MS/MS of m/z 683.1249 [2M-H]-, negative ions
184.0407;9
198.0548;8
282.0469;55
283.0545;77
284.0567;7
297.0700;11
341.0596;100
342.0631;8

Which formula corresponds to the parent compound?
C17H14N2O4S
Which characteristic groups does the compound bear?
carboxylic acid; amide; benzene ring; thiazole
Compound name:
2-{[4-(4-methyl-1,3-thiazole-5-amido)naphthalen-1-yl]oxy}acetic acid
In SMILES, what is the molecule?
n1csc(C(=O)Nc2ccc(OCC(=O)O)c3ccccc23)c1C
Which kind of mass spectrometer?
Bruker timsTOF Pro 2
Energy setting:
stepped 20/40/60 eV
Collision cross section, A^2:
246.2
